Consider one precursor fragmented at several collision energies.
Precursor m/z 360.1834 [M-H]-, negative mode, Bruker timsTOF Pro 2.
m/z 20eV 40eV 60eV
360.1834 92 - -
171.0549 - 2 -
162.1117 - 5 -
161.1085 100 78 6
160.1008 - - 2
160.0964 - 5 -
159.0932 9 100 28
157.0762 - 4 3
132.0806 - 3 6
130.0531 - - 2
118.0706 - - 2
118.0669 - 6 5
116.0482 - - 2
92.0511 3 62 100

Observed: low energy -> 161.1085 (C10H13N2-) base peak; high energy -> 92.0511 (C6H6N-) base peak.
1. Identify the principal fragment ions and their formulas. 161.1085 C10H13N2-, 159.0932 C10H11N2-, 92.0511 C6H6N-
2. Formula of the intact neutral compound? C21H23N5O
3. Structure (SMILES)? Cc1c(NC(=O)N2CCC(Nc3ccccc3)C2)cnn1-c1ccccc1
